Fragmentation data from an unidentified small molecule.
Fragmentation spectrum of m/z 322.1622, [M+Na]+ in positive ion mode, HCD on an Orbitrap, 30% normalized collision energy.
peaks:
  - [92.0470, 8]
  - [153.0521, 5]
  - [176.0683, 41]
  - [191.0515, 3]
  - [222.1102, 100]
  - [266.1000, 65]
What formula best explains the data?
C15H25NO5
Structure, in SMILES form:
CCOC(=O)C(C)C(=O)C1CCCN1C(=O)OC(C)(C)C
